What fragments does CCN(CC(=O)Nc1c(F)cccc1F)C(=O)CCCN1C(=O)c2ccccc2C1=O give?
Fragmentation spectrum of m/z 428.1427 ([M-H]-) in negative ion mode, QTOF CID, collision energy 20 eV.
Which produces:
INTENSE, 30-100% at m/z 408.1388 428.1422.
MODERATE, 5-30% at m/z 128.0315 146.0252 193.0733 213.0834 213.0887.
FAINT, 0-5% at m/z 379.0987.
CCS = 203.7
